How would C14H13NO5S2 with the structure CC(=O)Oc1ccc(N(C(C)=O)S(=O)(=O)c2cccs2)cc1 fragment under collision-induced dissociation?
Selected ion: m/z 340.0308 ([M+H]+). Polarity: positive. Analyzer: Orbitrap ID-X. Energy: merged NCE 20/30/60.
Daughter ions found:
dominant (>30%):
109.052; 151.063 [C8H9NO2+]
intermediate (5-30%):
193.073 [C10H11NO3+]; 176.071 [C10H10NO2+]; 298.020 [C12H12NO4S2+]; 134.060 [C8H8NO+]; 108.044; 146.957 [C4H3O2S2+]; 340.030 [C14H14NO5S2+]; 130.962 [C4H3OS2+]; 98.989
minor (<5%):
150.055 [C8H8NO2+]; 190.032; 43.018 [C2H3O+]
